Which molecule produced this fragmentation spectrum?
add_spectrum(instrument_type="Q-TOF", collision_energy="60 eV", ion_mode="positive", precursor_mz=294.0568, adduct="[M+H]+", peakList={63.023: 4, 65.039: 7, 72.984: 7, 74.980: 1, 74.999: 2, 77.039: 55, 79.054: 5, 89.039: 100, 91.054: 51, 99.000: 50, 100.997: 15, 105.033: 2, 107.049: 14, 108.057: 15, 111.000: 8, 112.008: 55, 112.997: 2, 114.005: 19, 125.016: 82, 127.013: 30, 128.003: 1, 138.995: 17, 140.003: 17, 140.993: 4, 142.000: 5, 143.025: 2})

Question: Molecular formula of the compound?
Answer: C11H16ClNO4S
Question: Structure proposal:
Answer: COc1cc(C)c(Cl)cc1S(=O)(=O)NCCCO
